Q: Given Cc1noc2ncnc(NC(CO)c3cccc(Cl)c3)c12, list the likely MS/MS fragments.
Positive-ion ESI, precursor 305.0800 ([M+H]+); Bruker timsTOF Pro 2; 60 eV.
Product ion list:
intense [> 30 %] | 79.029	91.055	101.039	102.047	107.025	137.016
moderate [5–30 %] | 75.023	77.039	81.045	82.029	120.057	124.051	125.016
faint [≤ 5 %] | 74.016	80.013	111.000
CCS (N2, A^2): 170.4
